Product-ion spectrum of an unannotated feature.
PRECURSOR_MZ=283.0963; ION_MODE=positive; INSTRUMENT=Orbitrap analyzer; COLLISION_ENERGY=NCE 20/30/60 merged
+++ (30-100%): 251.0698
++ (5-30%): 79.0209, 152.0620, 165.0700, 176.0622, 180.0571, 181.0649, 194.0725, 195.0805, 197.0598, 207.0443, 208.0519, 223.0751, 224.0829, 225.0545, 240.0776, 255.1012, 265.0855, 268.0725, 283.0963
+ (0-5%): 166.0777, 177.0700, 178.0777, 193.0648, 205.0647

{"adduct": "[M+H-H2O]+", "formula": "C17H16O5", "smiles": "C(O)(c1cccc(OC)c1OC)C1OC(=O)c2ccccc21", "name": "3-[(2,3-dimethoxyphenyl)(hydroxy)methyl]-2-benzofuran-1(3H)-one"}
